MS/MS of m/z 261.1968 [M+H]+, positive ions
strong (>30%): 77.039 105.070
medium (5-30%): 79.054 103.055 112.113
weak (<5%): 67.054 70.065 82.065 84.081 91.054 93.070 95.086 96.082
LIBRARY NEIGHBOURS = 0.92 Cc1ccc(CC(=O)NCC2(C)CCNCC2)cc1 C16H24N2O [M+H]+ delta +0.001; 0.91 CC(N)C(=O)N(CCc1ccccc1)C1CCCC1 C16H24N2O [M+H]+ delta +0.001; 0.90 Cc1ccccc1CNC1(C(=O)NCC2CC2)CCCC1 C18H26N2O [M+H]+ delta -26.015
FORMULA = C16H24N2O
FRAGMENTS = 112.113 C7H14N+; 105.070 C8H9+; 103.055 C8H7+; 84.081 C5H10N+; 79.054 C6H7+; 77.039 C6H5+; 67.054 C5H7+
GROUPS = amide, secondary amine, benzene ring, piperidine
SMILES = C1CCC(C)C(CNC(=O)Cc2cccc(C)c2)N1
INSTRUMENT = Bruker timsTOF Pro 2
COLLISION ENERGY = 60 eV
CCS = 165.5
